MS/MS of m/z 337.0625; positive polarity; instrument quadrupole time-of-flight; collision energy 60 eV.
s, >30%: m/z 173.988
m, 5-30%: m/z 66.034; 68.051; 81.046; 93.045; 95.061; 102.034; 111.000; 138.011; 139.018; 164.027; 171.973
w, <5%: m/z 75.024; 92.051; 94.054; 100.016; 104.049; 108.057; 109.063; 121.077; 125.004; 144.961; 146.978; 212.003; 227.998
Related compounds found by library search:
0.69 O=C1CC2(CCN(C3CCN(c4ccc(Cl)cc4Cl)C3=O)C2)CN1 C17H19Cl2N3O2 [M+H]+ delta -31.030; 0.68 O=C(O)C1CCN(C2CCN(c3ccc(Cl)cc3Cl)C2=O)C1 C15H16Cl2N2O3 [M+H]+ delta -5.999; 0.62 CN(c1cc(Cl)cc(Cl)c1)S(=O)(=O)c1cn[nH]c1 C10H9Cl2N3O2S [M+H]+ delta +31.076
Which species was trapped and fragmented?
[M+H]+
What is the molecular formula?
C15H14Cl2N4O
Major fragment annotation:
173.988 C7H6Cl2N+; 111.000 C6H4Cl+; 95.061 C5H7N2+
Which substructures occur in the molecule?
lactam, secondary amine, benzene ring, pyrimidine, aryl chloride
Which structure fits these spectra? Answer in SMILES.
O=C1C(NCc2cncnc2)CCN1c1ccc(Cl)cc1Cl
